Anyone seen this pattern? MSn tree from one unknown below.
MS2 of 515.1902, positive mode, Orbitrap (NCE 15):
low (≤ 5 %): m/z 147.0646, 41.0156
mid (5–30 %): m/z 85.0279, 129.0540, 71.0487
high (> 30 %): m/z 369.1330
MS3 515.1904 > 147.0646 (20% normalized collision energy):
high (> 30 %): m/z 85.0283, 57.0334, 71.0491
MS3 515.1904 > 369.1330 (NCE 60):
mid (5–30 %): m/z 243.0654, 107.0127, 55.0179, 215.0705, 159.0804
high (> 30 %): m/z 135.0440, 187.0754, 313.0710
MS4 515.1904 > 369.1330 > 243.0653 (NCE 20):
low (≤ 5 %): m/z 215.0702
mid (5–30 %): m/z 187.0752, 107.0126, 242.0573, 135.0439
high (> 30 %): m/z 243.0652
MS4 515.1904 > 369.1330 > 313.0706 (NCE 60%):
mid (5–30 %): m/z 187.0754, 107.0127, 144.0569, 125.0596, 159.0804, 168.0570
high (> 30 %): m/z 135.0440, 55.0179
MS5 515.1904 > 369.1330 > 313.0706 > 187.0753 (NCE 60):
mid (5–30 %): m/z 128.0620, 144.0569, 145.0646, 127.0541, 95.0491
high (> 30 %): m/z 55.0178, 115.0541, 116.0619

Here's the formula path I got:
C27H31O10+ -(C21H20O6)-> C6H11O4+
C27H31O10+ -(C6H10O4)-> C21H21O6+ -(C7H10O2)-> C14H11O4+
C27H31O10+ -(C6H10O4)-> C21H21O6+ -(C4H8)-> C17H13O6+
How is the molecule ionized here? [M+H]+
Neutral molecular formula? C27H30O10
Predicted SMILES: COc1ccc(-c2oc3c(CC=C(C)C)c(O)cc(O)c3c(=O)c2OC2OC(C)C(O)C(O)C2O)cc1
Annotated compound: Baohuoside I
